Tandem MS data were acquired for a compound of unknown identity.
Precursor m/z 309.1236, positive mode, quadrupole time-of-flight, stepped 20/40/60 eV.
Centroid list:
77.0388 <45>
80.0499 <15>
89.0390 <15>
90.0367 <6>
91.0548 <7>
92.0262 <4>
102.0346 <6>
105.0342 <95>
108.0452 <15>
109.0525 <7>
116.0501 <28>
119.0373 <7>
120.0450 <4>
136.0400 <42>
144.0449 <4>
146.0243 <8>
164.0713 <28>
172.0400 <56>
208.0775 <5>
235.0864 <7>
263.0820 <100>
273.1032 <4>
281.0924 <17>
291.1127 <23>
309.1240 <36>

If [M+H]+ is correct, the neutral compound is 309.1236 - 1.0073 = 308.1163 Da.
Considering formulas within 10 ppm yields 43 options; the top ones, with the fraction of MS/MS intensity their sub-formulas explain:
C18H16N2O3 +0.8 ppm, 98%
C11H16N8OS -1.5 ppm, 98%
C12H17N6O2P +4.1 ppm, 99%
Tied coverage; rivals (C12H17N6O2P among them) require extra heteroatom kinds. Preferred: C18H16N2O3, +0.8 ppm, RDBE 12.
Subformula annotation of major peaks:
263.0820 C16H11N2O2+, loss of ethanol (C2H6O)
172.0400 C10H6NO2+, loss of C8H11NO
164.0713 C9H10NO2+, loss of C9H7NO
136.0400 C7H6NO2+, loss of C11H11NO
116.0501 C8H6N+, loss of C10H11NO3
105.0342 C7H5O+, loss of C11H12N2O2
77.0388 C6H5+, loss of C12H12N2O3; phenyl
Structure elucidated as O(CC)c1ccccc1NC(=O)c1cc(-c2ccccc2)on1; its formula is C18H16N2O3.
